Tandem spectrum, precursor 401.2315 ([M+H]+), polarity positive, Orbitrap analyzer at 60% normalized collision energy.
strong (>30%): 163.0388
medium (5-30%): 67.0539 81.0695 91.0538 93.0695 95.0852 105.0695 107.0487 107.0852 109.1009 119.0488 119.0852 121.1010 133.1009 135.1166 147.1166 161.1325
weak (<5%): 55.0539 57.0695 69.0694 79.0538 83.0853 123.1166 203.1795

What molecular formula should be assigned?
C24H32O5
What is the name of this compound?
7-[(2,6-dihydroxy-2,5,5,8a-tetramethyl-3,4,4a,6,7,8-hexahydro-1H-naphthalen-1-yl)methoxy]chromen-2-one
Please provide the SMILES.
CC1(O)CCC2C(C)(C)C(O)CCC2(C)C1COc1ccc2ccc(=O)oc2c1
Occurrence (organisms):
Ferula assa-foetida, Ferula sinaica, Ferula sinkiangensis, Ferula persica and others
